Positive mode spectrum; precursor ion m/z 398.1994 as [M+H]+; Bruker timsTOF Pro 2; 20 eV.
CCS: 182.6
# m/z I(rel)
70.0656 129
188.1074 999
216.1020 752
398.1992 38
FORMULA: C21H24FN5O2
GROUPS: amide, benzene ring, piperazine, pyrrolidine, pyrimidine, aryl fluoride
SMILES: O=C(C1CCCN1C(=O)Cc1ccccc1)N1CCN(c2ncc(F)cn2)CC1
